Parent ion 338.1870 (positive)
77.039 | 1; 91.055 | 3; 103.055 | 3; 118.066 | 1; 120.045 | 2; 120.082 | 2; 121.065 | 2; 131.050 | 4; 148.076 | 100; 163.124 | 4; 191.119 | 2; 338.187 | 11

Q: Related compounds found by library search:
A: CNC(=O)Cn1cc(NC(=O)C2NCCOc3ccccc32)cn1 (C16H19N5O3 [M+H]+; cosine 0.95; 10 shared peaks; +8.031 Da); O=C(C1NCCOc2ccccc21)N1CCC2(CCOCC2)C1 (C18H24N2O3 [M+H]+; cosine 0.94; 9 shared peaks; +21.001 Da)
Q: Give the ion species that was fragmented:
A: [M+H]+
Q: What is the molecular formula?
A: C20H23N3O2
Q: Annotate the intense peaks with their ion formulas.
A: 163.124 C10H15N2+, 148.076 C9H10NO+, 131.050 C9H7O+
Q: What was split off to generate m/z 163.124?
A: C10H9NO2
Q: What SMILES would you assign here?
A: c1cccc2c1OCCNC2C(=O)N1CCC(c2ccncc2)CC1
Q: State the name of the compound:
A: 5-[4-(pyridin-4-yl)piperidine-1-carbonyl]-2,3,4,5-tetrahydro-1,4-benzoxazepine
Q: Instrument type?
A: Bruker timsTOF Pro 2
Q: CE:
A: 20/40/60 eV combined
Q: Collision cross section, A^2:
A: 180.1
